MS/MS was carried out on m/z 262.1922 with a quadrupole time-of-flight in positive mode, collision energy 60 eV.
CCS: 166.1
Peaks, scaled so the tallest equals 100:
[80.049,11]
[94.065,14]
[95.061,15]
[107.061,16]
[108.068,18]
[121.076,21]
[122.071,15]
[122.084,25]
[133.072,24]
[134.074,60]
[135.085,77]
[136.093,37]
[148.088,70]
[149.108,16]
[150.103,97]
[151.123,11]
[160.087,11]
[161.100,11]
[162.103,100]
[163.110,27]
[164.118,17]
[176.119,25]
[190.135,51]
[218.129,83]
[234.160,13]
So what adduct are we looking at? [M+H]+. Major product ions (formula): 218.129 C12H16N3O+, 190.135 C11H16N3+, 162.103 C9H12N3+, 150.103 C8H12N3+, 148.088 C8H10N3+. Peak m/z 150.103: C8H12N3+. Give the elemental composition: C15H23N3O. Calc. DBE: 6. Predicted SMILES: c1(C(C)C)cc(N2CC(C)OC3(CCC3)C2)ncn1. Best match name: 6-methyl-8-[6-(propan-2-yl)pyrimidin-4-yl]-5-oxa-8-azaspiro[3.5]nonane.
